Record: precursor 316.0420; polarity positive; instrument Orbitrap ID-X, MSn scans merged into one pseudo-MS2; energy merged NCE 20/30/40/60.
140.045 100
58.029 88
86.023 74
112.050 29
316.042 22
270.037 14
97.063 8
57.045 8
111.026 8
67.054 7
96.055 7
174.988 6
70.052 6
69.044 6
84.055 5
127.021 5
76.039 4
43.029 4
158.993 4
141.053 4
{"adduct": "[M+H]+", "formula": "C11H13N3O4S2", "fragments": "270.037 C10H12N3O2S2+, 140.045 C5H6N3O2+, 112.050 C4H6N3O+, 111.026 C6H7S+, 97.063 C4H7N3+", "neutral_losses": "CH2O2 (formic acid (or H2O + CO)) to 270.037", "smiles": "Cc1cc(S(=O)(=O)Nc2cnn(CC(=O)O)c2)c(C)s1"}
